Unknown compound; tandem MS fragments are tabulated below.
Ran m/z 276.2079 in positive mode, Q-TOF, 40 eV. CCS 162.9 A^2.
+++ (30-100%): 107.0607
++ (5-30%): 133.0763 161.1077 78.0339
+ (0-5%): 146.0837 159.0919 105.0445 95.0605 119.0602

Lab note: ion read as [M+H]+, so M = 276.2079 - 1.0073 = 275.2006 Da.
Tolerance 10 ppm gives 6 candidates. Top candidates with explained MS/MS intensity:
C13H26FN3O2 -1.0 ppm, 0%
C14H30NO2P -2.9 ppm, 0%
C16H25N3O +3.1 ppm, 97%
C9H22FN9 +8.7 ppm, 17%
best_formula=C16H25N3O ppm_error=+3.1 rdbe=6
Which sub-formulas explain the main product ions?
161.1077 C10H13N2+, loss of C6H13NO
133.0763 C8H9N2+, loss of C8H17NO
107.0607 C6H7N2+, loss of C10H19NO
78.0339 C5H4N+, loss of C11H22N2O
Verdict: OC1CCCCC1NC1CCN(c2ccccn2)CC1 (formula C16H25N3O).
